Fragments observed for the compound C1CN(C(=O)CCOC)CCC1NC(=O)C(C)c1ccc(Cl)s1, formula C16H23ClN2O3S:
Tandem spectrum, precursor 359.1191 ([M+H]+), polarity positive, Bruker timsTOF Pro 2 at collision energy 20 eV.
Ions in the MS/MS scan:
84.081 <0.06>,
144.988 <0.03>,
170.118 <0.03>,
187.145 <0.05>,
273.083 <0.78>,
327.093 <0.29>,
359.120 <1.00>
